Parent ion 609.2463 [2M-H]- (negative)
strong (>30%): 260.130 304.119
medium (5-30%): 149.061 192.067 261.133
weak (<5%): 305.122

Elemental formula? C16H19NO5. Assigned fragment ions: 304.119 C16H18NO5-; 260.130 C15H18NO3-; 192.067 C10H10NO3-. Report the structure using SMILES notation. CC1(C(=O)O)CCN(C(=O)c2ccc3c(c2)OCCCO3)C1. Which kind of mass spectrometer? Bruker timsTOF Pro 2. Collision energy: 60 eV. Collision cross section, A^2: 230.1.
